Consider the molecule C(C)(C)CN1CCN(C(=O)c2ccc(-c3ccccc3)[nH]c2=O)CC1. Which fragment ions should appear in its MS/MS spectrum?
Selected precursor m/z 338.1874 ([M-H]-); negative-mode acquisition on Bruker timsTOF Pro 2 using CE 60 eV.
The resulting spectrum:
239.079:5 196.075:3 183.071:22 171.081:3 170.062:100 141.058:40 132.045:3
